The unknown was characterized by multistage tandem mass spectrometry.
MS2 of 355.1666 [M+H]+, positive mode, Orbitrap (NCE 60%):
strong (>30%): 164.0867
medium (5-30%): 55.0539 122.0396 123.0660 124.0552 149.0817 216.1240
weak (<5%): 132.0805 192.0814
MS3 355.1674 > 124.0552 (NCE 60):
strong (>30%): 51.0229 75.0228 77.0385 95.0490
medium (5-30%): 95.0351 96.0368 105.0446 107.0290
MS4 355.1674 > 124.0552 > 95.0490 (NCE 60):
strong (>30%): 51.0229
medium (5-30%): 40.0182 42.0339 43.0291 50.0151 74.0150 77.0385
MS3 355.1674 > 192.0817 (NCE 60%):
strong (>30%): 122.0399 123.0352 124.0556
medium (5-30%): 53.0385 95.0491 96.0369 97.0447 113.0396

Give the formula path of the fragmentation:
C18H20FN6O+ -(C11H13N5O)-> C7H7FN+
C18H20FN6O+ -(C7H9N5)-> C11H11FNO+
{"formula": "C18H19FN6O", "smiles": "C1CCC(Nc2cc(CC)nc3ncnn23)C(=O)N1c1ccccc1F"}
